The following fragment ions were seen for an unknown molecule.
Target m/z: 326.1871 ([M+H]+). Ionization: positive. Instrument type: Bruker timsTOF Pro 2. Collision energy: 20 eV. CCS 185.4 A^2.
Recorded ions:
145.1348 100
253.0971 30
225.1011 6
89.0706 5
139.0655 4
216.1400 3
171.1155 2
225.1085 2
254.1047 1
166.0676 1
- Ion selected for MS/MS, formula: C16H25FN3O3+
- Which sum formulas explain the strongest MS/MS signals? 145.1348 C7H17N2O+, 89.0706 C3H9N2O+
- What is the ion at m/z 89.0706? C3H9N2O+
- Fragment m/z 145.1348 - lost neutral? C9H8FNO2
- Identify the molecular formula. C16H24FN3O3
- Count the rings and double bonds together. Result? 6
- Structural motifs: amide, urea, benzene ring, aryl fluoride
- Structure, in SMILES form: CN(CC(=O)NC(C)(C)C)C(=O)NCCOc1ccc(F)cc1
